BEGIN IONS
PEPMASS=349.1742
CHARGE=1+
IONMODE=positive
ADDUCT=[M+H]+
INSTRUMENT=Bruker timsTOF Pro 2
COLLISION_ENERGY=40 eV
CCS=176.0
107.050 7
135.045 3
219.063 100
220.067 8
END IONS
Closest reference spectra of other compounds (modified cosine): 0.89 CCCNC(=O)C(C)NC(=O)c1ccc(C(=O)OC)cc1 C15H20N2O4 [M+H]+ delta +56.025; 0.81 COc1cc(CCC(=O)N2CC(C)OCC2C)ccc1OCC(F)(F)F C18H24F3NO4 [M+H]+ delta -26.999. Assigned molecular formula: C16H23F3N2O3. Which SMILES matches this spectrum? FC(F)(F)COc1ccc(CNCC2CN(C)CCO2)cc1OC.
